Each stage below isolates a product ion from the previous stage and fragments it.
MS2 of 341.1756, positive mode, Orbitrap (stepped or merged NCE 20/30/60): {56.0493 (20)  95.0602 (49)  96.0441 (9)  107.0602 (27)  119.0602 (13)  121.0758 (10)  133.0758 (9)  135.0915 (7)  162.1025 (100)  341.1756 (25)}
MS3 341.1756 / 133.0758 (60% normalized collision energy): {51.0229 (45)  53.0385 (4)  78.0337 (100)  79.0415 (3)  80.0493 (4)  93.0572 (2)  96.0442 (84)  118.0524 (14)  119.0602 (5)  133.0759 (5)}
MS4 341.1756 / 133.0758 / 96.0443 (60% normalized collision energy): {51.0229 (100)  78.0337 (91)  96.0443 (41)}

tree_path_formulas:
C22H21N4+, minus C14H12N2 gives C8H9N2+
Adduct: [M+H]+
Formula: C22H20N4
Smiles: c1cccc(N2CCN(N=C3c4ccccc4-c4ccccc43)CC2)n1
